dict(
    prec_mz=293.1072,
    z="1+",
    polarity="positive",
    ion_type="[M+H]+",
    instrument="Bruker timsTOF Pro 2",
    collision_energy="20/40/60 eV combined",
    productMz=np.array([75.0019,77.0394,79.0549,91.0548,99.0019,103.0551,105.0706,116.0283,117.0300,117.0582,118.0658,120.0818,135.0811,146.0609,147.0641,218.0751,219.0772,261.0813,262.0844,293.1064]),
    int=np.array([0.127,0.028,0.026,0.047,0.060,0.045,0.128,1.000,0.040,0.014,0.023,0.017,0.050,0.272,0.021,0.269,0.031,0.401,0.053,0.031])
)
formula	C13H16N4O2S
fragments	261.0813 C12H13N4OS+; 146.0609 C9H8NO+; 116.0283 C3H6N3S+
rdbe	8
smiles	COCc1cccc(CNC(=O)Nc2nnc(C)s2)c1
name	1-{[3-(methoxymethyl)phenyl]methyl}-3-(5-methyl-1,3,4-thiadiazol-2-yl)urea
